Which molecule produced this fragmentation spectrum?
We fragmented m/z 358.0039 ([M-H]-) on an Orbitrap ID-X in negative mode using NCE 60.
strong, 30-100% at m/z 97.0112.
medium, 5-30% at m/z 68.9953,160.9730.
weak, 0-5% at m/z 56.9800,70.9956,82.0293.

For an [M-H]- ion, the uncharged species has mass 358.0039 + 1.0073 = 359.0112 Da.
For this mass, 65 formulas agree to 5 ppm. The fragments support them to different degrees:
C11H12F3NO5S2 +0.8 ppm, 100%
C8H13F4NO6S2 -2.4 ppm, 100%
C12H8F3N5OS2 -3.0 ppm, 100%
Spectrum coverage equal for C11H12F3NO5S2 and C8H13F4NO6S2. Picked C11H12F3NO5S2, +0.8 ppm, RDBE 5.
Which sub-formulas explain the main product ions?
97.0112 C5H5S-, loss of C6H6F3NO5S
82.0293 C4H4NO-, loss of C7H7F3O4S2
68.9953 CF3-, loss of C10H11NO5S2
Fragment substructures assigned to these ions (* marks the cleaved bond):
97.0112 *c1scc(C)c1*
82.0293 *N1CCC(*)(O)C1
68.9953 *C(F)(F)F
Structure: N1(S(=O)(=O)c2c(C)csc2C(=O)O)CCC(O)(C(F)(F)F)C1 (C11H12F3NO5S2).
